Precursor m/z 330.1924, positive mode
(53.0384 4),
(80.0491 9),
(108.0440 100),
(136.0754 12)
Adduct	[M+H]+
Neutral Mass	329.1852
Candidate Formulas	C17H23N5O2 (-0.2 ppm), C17H31NOS2 (+1.3 ppm), C9H27N7O4S (+1.8 ppm), C12H24ClN9 (+2.4 ppm), C12H23F4N5O (+3.8 ppm); 13 CHNOPSFCl formulas within 5 ppm
Formula	C17H23N5O2
Precursor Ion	C17H24N5O2+
Smiles	CCOc1ccc(CN2CCC(NC(=O)c3ccnn3C)C2)cn1
Instrument	Orbitrap ID-X
Collision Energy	60% (normalized)
